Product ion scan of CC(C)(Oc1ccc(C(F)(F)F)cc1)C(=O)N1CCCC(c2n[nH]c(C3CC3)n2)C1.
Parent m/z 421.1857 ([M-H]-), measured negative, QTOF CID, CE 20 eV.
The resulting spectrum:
(161.022, 100) (421.186, 91) (259.158, 13)
CCS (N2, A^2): 201.7
